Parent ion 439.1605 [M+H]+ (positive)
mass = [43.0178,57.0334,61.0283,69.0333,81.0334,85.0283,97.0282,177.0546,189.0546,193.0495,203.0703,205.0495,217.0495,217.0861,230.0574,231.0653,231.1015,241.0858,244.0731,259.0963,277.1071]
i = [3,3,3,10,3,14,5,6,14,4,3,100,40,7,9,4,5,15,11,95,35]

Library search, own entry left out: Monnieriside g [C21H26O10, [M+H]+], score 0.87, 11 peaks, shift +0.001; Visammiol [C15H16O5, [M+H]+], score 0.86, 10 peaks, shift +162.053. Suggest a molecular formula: C21H26O10. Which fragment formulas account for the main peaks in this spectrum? 277.1071 C15H17O5+, 259.0963 C15H15O4+, 244.0731 C14H12O4+, 241.0858 C15H13O3+, 217.0495 C12H9O4+, 205.0495 C11H9O4+, 189.0546 C11H9O3+, 85.0283 C4H5O2+. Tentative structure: c12c(cc3oc(C)cc(=O)c3c1O)OC(C)(C)C(OC1OC(CO)C(O)C(O)C1O)C2. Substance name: sec-o-Glucosylhamaudol. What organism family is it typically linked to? Apiaceae. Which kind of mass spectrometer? Orbitrap ID-X. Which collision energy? 60% (normalized).
